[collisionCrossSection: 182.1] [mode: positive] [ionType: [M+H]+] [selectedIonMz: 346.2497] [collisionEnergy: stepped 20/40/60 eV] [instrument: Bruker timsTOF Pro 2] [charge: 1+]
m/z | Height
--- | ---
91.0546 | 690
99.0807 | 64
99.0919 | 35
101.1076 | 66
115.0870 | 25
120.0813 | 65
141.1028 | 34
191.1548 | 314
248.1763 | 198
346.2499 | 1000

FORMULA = C20H31N3O2
SMILES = C(=O)(CC(C)(C)C)NCC(=O)N1CCCN(Cc2ccccc2)CC1
